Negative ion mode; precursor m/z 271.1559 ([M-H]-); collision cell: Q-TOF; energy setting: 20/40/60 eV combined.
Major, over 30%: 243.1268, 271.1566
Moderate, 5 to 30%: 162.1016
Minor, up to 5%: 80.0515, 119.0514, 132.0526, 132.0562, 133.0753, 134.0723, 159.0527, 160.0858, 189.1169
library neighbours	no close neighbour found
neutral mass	272.1637
candidate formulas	C15H20N4O (-2.0 ppm), C10H20F4N4 (+2.8 ppm), C14H25ClN2O (-8.7 ppm); 11 CHNOPSFCl formulas within 10 ppm
formula	C15H20N4O
fragments	162.1016 C9H12N3-
smiles	Cc1cc(C2CCCN(C(=O)C3(C#N)CCC3)C2)n[nH]1
